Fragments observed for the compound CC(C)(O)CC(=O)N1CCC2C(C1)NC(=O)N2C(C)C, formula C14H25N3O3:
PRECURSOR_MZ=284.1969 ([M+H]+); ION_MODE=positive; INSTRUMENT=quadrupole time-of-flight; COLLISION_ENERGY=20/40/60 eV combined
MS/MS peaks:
# Peak m/z	Abundance	Ion
82.065	13	C5H8N+
83.049	17	C5H7O+
84.045	4	C4H6NO+
96.045	6	C5H6NO+
97.041	7	C4H5N2O+
97.076	2	C5H9N2+
98.097	15	C6H12N+
123.056	4	C6H7N2O+
125.072	52	C6H9N2O+
126.092	8	C7H12NO+
142.098	26	C6H12N3O+
168.077	49	C7H10N3O2+
184.145	80	C9H18N3O+
210.124	11	C10H16N3O2+
266.187	100	C14H24N3O2+
284.197	5	C14H26N3O3+
CCS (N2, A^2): 163.2
